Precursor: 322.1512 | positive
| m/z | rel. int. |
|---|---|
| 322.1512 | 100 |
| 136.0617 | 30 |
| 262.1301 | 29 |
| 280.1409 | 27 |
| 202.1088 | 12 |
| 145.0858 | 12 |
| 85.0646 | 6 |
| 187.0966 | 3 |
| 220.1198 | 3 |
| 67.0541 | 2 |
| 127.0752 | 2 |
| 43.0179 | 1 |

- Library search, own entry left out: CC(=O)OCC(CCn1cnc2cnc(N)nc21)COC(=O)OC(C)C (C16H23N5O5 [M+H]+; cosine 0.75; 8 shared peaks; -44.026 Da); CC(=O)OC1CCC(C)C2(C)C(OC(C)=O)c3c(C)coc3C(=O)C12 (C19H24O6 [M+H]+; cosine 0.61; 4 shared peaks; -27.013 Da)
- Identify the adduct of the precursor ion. [M+H]+
- Formulas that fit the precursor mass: C14H19N5O4 (+0.7 ppm), C14H27NO3S2 (+2.1 ppm), C9H22F3N5O2S (-2.2 ppm), C11H20FN5O5 (-2.9 ppm), C15H15N9 (-3.5 ppm); 17 CHNOPSFCl formulas within 5 ppm
- Formula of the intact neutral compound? C14H19N5O4
- What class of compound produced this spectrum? Imidazopyrimidines / Purines and purine derivatives
- Can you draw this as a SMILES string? CC(=O)OCC(CCn1cnc2cnc(N)nc21)COC(C)=O
- Compound: famciclovir
- Instrument: Orbitrap ID-X
- Which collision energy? NCE 20%
